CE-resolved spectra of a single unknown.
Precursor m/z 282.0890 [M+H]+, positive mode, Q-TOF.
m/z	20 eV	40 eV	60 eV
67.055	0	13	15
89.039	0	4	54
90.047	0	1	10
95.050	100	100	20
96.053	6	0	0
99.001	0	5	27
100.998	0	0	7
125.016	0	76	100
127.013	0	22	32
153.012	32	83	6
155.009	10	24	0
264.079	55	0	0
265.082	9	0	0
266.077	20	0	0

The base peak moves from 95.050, C6H7O+, at the lowest energy to 125.016, C7H6Cl+, at the highest.
Question: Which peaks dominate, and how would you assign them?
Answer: 264.079 C14H15ClNO2+; 153.012 C8H6ClO+; 125.016 C7H6Cl+; 95.050 C6H7O+; 89.039 C7H5+; 67.055 C5H7+
Question: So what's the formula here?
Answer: C14H16ClNO3
Question: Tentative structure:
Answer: Cc1cc(Cl)cc(C(=O)NC2CCCC2C(=O)O)c1
Question: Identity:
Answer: 2-(3-chloro-5-methylbenzamido)cyclopentane-1-carboxylic acid
